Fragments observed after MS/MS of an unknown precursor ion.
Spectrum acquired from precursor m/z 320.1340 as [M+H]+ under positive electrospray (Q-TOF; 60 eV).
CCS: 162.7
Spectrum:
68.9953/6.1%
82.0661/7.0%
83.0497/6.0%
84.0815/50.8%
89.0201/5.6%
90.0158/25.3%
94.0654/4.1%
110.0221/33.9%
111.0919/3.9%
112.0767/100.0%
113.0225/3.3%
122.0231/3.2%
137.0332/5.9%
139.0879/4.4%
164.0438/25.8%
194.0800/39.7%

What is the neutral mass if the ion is [M+H]+? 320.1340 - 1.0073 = 319.1267 Da.
Entry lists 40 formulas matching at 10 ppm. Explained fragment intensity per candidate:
C9H18ClN9O2 -1.5 ppm, 100%
C12H16F3N5O2 +3.5 ppm, 100%
C14H17N5O4 -4.2 ppm, 100%
Same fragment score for C12H16F3N5O2 and C14H17N5O4; reported formula C12H16F3N5O2 (error +3.5 ppm, RDBE 6).
My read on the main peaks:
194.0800 C8H11F3NO+, loss of C4H6N4O
164.0438 C5H5F3N3+, loss of C7H12N2O2
112.0767 C6H10NO+, loss of C6H7F3N4O
110.0221 C3H3F3N+, loss of C9H14N4O2
84.0815 C5H10N+, loss of C7H7F3N4O2
Result: 1,3-dimethyl-2-oxo-N-[3,3,3-trifluoro-2-(1H-1,2,4-triazol-1-yl)propyl]pyrrolidine-3-carboxamide | C12H16F3N5O2 | C1CC(C)(C(=O)NCC(n2cncn2)C(F)(F)F)C(=O)N1C
